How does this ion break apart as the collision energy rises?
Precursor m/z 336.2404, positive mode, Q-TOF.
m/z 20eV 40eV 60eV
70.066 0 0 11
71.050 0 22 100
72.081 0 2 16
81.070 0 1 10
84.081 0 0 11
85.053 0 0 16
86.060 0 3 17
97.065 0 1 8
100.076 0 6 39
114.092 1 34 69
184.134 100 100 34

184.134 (C10H18NO2+) rules the low-energy spectrum, and 71.050 (C4H7O+) rules the high-energy one.
{"adduct": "[M+H]+", "formula": "C17H29N5O2", "smiles": "C(C)(c1nnnn1C1CCCCC1)N1CCOC(C2CCCO2)C1", "name": "4-[1-(1-cyclohexyl-1H-1,2,3,4-tetrazol-5-yl)ethyl]-2-(oxolan-2-yl)morpholine"}
